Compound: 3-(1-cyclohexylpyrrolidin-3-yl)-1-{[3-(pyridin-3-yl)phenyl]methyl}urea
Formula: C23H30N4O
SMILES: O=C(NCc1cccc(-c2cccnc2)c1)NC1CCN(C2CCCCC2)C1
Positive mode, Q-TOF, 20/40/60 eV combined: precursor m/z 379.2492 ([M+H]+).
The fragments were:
70.0658:18[C4H8N+] 83.0863:3[C6H11+] 87.0924:14[C4H11N2+] 113.0714:8[C5H9N2O+] 152.1437:9[C10H18N+] 167.0731:5[C12H9N+] 168.0808:14[C12H10N+] 169.1703:58[C10H21N2+] 185.1080:4[C12H13N2+] 195.1497:11[C11H19N2O+] 211.0871:7[C13H11N2O+] 379.2501:100[C23H31N4O+]
Ion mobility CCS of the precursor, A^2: 194.4
